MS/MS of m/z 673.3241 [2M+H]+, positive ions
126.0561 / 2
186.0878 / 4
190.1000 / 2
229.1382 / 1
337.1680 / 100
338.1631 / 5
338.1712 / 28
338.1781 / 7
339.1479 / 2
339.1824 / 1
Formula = C19H20N4O2
Precursor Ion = C38H41N8O4+
Smiles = COc1ccc2[nH]cc(C3CCN(C(=O)c4ccnnc4)CC3)c2c1
Instrument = Bruker timsTOF Pro 2
Collision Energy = 40 eV
Ccs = 255.3
